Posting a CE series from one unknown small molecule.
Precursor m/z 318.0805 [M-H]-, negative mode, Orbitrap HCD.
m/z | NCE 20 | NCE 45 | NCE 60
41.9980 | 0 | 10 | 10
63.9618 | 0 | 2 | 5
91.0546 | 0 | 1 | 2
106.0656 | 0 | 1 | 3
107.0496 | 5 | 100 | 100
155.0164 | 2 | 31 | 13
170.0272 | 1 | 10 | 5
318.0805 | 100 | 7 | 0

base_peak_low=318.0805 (C16H16NO4S-); base_peak_high=107.0496 (C7H7O-)
Can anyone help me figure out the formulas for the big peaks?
170.0272 C7H8NO2S-; 155.0164 C7H7O2S-; 107.0496 C7H7O-; 41.9980 CNO-
Molecular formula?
C16H17NO4S
Molecular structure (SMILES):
Cc1ccc(S(=O)(=O)NC(=O)COc2ccccc2C)cc1
